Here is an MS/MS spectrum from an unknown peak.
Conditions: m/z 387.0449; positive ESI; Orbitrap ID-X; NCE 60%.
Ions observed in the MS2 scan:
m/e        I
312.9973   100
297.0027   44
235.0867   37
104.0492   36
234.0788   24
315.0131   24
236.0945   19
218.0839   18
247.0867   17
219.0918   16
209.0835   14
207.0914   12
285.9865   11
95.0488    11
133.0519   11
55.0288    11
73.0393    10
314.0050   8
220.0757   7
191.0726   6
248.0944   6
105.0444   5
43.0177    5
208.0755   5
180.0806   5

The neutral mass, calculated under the [M+H]+ assumption, is 387.0449 - 1.0073 = 386.0376 Da.
Allowing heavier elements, C17H15BrN4O2 fits at -0.6 ppm (RDBE 12).
Peak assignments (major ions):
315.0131 C15H12BrN2O+, loss of C2H4N2O
312.9973 C15H10BrN2O+, loss of C2H6N2O
297.0027 C15H10BrN2+, loss of C2H6N2O2
236.0945 C15H12N2O+, loss of C2H4BrN2O
235.0867 C15H11N2O+, loss of C2H5BrN2O
234.0788 C15H10N2O+, loss of C2H6BrN2O
218.0839 C15H10N2+, loss of C2H6BrN2O2
Fragment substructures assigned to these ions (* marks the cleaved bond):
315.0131 *Oc1ccc(Br)cc1-c1ccnn1-c1ccccc1
312.9973 *Oc1ccc(Br)cc1-c1ccnn1-c1ccccc1
297.0027 *c1ccc(Br)cc1-c1ccnn1-c1ccccc1
236.0945 *Oc1ccc(*)cc1-c1ccnn1-c1ccccc1
Note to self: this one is c1cnn(-c2ccccc2)c1-c1cc(Br)ccc1OCC(=O)NN, C17H15BrN4O2.
